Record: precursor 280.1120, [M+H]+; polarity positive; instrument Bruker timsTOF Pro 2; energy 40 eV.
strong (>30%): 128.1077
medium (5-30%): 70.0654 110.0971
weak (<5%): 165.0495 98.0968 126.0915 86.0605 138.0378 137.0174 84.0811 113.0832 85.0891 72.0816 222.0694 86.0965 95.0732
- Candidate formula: C13H17N3O2S
- Substructures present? amide; tertiary amine; nitrile; morpholine; thiophene
- SMILES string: CC1CN(CC(=O)Nc2sccc2C#N)C(C)CO1
- What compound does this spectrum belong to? N-(3-cyanothiophen-2-yl)-2-(2,5-dimethylmorpholin-4-yl)acetamide
